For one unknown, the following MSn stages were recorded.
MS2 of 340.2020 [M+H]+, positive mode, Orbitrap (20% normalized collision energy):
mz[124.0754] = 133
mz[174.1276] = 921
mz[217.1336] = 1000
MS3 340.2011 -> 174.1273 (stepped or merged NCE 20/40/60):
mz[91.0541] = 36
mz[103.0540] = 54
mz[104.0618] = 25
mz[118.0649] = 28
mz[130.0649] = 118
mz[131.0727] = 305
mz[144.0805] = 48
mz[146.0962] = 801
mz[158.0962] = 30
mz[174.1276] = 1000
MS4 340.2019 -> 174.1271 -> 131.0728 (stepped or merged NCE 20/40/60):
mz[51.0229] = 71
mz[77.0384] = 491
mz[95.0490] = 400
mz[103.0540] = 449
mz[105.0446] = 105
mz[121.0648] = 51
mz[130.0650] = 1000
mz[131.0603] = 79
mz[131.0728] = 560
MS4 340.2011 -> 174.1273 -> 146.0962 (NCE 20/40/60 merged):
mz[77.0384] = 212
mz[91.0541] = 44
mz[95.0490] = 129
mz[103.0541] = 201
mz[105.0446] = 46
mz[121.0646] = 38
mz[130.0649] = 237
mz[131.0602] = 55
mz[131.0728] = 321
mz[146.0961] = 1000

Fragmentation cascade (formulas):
C20H26N3O2+ -(C8H10N2O2)-> C12H16N+ -(C3H7)-> C9H9N+
C20H26N3O2+ -(C8H10N2O2)-> C12H16N+ -(C2H4)-> C10H12N+
Write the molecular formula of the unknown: C20H25N3O2
Compound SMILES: C1CCN(C)c2ccc(CCNC(=O)Nc3ccccc3OC)cc21
